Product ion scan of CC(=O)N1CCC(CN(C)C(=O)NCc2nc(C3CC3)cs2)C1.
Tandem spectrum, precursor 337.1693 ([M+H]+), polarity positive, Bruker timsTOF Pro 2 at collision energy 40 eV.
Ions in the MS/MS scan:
MZ           RA           ion
82.0652      11           C5H8N+
84.0807      13           C5H10N+
97.0109      6
98.0184      8
111.0267     6
115.1234     12           C6H15N2+
126.0912     4            C7H12NO+
138.0377     100          C7H8NS+
140.0327     5
141.1029     12           C7H13N2O+
157.1343     25           C8H17N2O+
181.0433     23           C8H9N2OS+
Ion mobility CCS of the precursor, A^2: 174.4
